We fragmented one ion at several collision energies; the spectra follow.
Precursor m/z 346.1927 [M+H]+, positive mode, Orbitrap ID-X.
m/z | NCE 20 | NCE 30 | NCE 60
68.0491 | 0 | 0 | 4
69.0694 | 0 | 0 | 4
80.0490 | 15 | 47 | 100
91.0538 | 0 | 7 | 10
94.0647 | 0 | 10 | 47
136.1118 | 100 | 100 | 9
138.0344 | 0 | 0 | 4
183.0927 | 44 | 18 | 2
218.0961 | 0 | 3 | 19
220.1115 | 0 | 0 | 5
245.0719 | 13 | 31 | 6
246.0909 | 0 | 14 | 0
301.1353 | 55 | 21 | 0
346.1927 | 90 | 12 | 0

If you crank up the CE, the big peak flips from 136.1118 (C9H14N+) to 80.0490 (C5H6N+).
formula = C19H24FN3O2
smiles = CC(C)CC(C(=O)Nc1ccc(F)c(C(=O)N(C)C)c1)n1cccc1
name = 2-fluoro-N,N-dimethyl-5-{[4-methyl-2-(1H-pyrrol-1-yl)pentanoyl]amino}benzamide
